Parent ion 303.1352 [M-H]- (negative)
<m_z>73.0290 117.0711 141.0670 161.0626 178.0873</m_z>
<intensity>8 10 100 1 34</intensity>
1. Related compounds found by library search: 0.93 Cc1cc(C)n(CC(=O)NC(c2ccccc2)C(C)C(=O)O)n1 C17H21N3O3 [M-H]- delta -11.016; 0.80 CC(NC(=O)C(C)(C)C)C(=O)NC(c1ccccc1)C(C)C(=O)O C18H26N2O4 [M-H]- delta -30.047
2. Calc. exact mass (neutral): 304.1423
3. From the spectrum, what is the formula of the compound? C16H20N2O4
4. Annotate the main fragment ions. 178.0873 C10H12NO2-, 141.0670 C6H9N2O2-, 117.0711 C9H9-, 73.0290 C3H5O2-
5. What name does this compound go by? 2-methyl-3-[2-(2-oxopyrrolidin-1-yl)acetamido]-3-phenylpropanoic acid
6. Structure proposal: C1(=O)CCCN1CC(=O)NC(c1ccccc1)C(C)C(=O)O
7. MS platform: Bruker timsTOF Pro 2
8. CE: 40 eV
9. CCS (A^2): 172.9
